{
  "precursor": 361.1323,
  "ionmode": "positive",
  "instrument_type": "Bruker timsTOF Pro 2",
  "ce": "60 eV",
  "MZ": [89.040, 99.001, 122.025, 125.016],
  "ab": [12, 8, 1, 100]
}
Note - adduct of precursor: [M+H]+
Neutral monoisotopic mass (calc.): 360.1241
Formulas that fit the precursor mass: C19H21ClN2O3 (+2.6 ppm), C17H23ClF2N2S (+3.2 ppm), C14H22Cl2N6O (+5.0 ppm), C16H23Cl2FN4 (-9.3 ppm), C8H16F4N10S (+9.4 ppm); 100 CHNOPSFCl formulas within 10 ppm
What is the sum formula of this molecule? C19H21ClN2O3
Key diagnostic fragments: 125.016 = chlorobenzyl
Which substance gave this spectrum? 1-[(2-chlorophenyl)methyl]-N-methyl-6-oxo-N-[(oxolan-2-yl)methyl]-1,6-dihydropyridine-3-carboxamide
Inferred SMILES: Clc1ccccc1Cn1cc(C(=O)N(C)CC2CCCO2)ccc1=O
